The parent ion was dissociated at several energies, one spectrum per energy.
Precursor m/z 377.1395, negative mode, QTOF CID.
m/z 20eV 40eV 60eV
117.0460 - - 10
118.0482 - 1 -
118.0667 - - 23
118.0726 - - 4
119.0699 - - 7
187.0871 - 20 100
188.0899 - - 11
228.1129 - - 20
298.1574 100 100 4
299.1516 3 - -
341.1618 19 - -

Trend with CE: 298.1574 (C17H20N3O2-) dominant early, 187.0871 (C11H11N2O-) dominant late.
1. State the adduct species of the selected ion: [M+Cl]-
2. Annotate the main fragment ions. 341.1618 C18H21N4O3-, 298.1574 C17H20N3O2-, 187.0871 C11H11N2O-, 118.0667 C8H8N-
3. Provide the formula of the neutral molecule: C18H22N4O3
4. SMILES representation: Cc1nc(-c2ccc(NC(=O)C3CCCN(C(N)=O)C3)cc2)oc1C
